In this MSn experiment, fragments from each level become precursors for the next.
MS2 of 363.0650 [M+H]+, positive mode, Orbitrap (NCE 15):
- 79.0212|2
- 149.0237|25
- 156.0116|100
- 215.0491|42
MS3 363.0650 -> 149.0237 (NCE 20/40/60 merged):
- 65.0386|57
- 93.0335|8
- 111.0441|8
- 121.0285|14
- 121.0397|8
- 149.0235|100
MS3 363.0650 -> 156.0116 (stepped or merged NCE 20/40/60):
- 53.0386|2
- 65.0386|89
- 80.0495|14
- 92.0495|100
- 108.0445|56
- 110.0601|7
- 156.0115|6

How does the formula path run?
C16H15N2O6S+ -(C8H10N2O3S)-> C8H5O3+
C16H15N2O6S+ -(C10H9NO4)-> C6H6NO2S+
Identify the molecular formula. C16H14N2O6S
What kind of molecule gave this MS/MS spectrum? Benzenoids > Benzene and substituted derivatives > Anilides
Deduced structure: CC(=O)NS(=O)(=O)c1ccc(NC(=O)c2ccccc2C(=O)O)cc1
Proper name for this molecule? Phthalylsulfacetamide
